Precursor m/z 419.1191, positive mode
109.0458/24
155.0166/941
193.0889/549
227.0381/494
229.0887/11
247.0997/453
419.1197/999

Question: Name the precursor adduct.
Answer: [M+H]+
Question: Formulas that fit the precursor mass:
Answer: C18H27Cl2F3OS (+1.5 ppm), C19H19FN4O4S (+1.7 ppm), C14H19F5N4O3S (+4.8 ppm), C10H18F3N8O5P (+6.8 ppm), C15H20F5N2O4P (+8.9 ppm); 232 CHNOPSFCl formulas within 10 ppm
Question: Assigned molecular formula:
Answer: C19H19FN4O4S
Question: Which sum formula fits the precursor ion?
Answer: C19H20FN4O4S+
Question: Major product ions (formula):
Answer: 155.0166 C7H7O2S+
Question: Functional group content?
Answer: amide, sulfone, methoxy, benzene ring, aryl fluoride
Question: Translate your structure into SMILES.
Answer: COc1ccc(S(=O)(=O)CCC(=O)Nc2ncn(Cc3cccc(F)c3)n2)cc1
Question: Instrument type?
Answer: Bruker timsTOF Pro 2
Question: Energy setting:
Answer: 20 eV
Question: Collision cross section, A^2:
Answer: 203.8
